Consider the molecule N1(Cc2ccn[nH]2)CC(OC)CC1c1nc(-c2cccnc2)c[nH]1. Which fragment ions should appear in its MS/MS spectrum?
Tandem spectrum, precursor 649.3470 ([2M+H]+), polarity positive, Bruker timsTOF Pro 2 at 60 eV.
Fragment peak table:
```text
81.045 / 6%
100.076 / 12%
146.072 / 6%
148.087 / 19%
180.114 / 100%
```
